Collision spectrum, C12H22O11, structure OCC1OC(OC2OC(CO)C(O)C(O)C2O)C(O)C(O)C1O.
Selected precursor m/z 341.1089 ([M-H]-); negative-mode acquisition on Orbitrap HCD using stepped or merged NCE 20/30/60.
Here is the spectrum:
# less abundant [5-30%]
71.0135 101.0241
# abundant [above 30% of base peak]
59.0134 89.0239 119.0345 179.0550 341.1078
